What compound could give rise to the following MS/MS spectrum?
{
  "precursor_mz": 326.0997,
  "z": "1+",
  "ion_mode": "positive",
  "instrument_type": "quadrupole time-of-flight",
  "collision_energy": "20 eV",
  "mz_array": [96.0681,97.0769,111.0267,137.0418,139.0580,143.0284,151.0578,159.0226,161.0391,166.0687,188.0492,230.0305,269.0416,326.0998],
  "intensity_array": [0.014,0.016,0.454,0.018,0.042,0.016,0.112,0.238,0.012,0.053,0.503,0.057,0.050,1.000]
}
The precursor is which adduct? [M+H]+
So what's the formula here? C14H19N3O2S2
In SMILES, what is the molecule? CCC1c2ccsc2CCN1S(=O)(=O)c1cnn(C)c1C
